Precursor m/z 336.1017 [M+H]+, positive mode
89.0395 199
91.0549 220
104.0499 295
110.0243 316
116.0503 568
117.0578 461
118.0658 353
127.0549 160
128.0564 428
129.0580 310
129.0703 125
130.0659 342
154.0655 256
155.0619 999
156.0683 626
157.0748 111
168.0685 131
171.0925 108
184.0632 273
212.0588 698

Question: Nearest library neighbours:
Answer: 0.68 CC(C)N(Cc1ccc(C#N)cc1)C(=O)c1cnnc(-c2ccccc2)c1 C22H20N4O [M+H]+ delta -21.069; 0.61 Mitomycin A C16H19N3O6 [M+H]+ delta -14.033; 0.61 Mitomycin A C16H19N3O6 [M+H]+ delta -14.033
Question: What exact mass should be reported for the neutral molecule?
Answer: 335.0940
Question: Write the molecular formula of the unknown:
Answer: C15H17N3O4S
Question: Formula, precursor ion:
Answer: C15H18N3O4S+
Question: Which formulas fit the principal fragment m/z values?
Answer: 212.0588 C12H8N2O2+, 155.0619 C10H7N2+, 130.0659 C9H8N+, 129.0580 C9H7N+, 118.0658 C8H8N+, 117.0578 C8H7N+, 116.0503 C8H6N+, 110.0243 C5H4NO2+
Question: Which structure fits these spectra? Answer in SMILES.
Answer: CCNS(=O)(=O)c1ccc2c(c1)N(C(=O)c1cc(C)on1)CC2
Question: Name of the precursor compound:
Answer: N-ethyl-1-(5-methyl-1,2-oxazole-3-carbonyl)-2,3-dihydro-1H-indole-6-sulfonamide
Question: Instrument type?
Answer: Bruker timsTOF Pro 2
Question: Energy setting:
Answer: 60 eV
Question: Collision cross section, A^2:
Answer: 180.2
